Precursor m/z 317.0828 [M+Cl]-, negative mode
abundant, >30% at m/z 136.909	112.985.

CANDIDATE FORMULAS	C13H19N2O3P (+0.2 ppm), C14H19ClN2O2 (-0.4 ppm), C9H16F2N4O4 (-2.0 ppm), C12H15FN4O3 (+2.1 ppm), C11H20ClFN2O3 (-4.4 ppm); 12 CHNOPSFCl formulas within 5 ppm
FORMULA	C14H19ClN2O2
INSTRUMENT	Orbitrap ID-X
COLLISION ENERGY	20% (normalized)
